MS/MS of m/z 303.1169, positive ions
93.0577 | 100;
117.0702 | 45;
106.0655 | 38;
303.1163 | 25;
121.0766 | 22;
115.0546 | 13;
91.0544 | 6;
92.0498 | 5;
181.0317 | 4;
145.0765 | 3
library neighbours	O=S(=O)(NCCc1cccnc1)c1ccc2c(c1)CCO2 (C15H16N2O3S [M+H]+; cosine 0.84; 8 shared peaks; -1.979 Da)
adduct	[M+H]+
formula	C16H18N2O2S
groups	sulfonamide; benzene ring; pyridine
smiles	O=S(=O)(NCCc1cccnc1)c1ccc2c(c1)CCC2
instrument	Bruker timsTOF Pro 2
collision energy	40 eV
ccs	174.1
